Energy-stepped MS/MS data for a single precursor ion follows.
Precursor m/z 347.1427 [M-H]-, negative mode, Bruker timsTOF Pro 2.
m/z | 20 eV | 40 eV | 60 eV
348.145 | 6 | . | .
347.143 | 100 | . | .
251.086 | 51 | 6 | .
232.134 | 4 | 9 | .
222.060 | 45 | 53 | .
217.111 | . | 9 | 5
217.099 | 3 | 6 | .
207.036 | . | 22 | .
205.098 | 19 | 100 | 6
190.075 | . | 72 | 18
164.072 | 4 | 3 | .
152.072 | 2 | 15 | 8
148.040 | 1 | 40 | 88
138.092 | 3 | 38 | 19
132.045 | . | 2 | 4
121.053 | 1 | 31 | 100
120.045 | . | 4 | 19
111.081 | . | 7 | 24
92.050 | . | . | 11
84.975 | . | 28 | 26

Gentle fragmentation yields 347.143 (C18H23N2O3S-) as the main ion, while stronger fragmentation makes 121.053 (C7H7NO-) the main ion.
Main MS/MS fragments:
251.086 C12H15N2O2S-, 222.060 C11H12NO2S-, 207.036 C10H9NO2S-, 205.098 C11H13N2O2-, 190.075 C10H10N2O2-, 152.072 C8H10NO2-, 148.040 C8H6NO2-, 138.092 C8H12NO-
Formula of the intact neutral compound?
C18H24N2O3S
Give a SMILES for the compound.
COc1ccc(NC(=O)C2CSCN2C(=O)C2CCCC2)c(C)c1
